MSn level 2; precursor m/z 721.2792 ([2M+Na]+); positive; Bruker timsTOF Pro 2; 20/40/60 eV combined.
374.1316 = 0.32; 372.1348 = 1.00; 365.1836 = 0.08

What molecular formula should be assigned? C19H24ClNO3
